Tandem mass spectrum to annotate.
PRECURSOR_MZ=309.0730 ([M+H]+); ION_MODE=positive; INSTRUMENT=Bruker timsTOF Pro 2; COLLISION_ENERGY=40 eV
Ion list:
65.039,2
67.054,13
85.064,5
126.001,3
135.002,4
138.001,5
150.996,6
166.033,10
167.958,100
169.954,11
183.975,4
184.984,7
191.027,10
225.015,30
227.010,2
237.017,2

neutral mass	308.0653
precursor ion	C14H17N2O2S2+
fragments	225.015 C9H9N2OS2+, 191.027 C9H7N2OS+, 184.984 C6H5N2OS2+, 167.958 C6H2NOS2+, 150.996 C6H3N2OS+, 135.002 C6H3N2S+, 85.064 C5H9O+, 67.054 C5H7+
formula	C14H16N2O2S2
rdbe	8
groups	thioether; thiophene; pyrimidine
smiles	C=CCn1c(SC2CCOCC2)nc2ccsc2c1=O
